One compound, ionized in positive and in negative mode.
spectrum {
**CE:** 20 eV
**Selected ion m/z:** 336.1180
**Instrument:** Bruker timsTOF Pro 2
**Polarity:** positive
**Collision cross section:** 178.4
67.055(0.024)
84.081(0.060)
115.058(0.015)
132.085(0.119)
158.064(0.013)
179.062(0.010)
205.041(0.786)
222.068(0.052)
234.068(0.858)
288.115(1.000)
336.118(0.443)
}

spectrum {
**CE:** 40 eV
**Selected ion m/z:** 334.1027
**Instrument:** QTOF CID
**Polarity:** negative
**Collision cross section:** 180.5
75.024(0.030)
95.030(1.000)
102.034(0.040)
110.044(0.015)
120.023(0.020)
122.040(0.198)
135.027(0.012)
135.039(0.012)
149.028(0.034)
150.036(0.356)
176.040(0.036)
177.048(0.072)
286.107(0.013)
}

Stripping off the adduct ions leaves 335.1107 from 336.1180 as [M+H]+, 335.1100 from 334.1027 as [M-H]-.
1. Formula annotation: C16H18FN3O2S
2. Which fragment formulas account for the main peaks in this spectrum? from the [M-H]- precursor, 177.048 C9H6FN2O-; 95.030 C6H4F-; 75.024 C6H3-
3. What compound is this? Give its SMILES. CSCC1CCCN1C(=O)c1nn(-c2cccc(F)c2)cc1O
4. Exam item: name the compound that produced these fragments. 1-(3-fluorophenyl)-3-{2-[(methylsulfanyl)methyl]pyrrolidine-1-carbonyl}-1H-pyrazol-4-ol
